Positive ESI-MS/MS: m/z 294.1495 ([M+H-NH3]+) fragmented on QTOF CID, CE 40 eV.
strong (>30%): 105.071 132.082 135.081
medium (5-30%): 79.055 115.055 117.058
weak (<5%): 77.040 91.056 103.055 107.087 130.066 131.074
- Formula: C19H22N2O2
- SMILES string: COc1ccc(C)cc1CC(=O)NC1Cc2ccccc2C1N
